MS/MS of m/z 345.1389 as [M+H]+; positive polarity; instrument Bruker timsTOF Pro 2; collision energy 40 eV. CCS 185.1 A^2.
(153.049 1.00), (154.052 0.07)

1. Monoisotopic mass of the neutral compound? 344.1307
2. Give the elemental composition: C17H20N4O2S
3. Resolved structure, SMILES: c1(NC(=O)C2CCCN2c2nccs2)ccc2c(c1)N(C)CCO2
4. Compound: N-(4-methyl-3,4-dihydro-2H-1,4-benzoxazin-6-yl)-1-(1,3-thiazol-2-yl)pyrrolidine-2-carboxamide
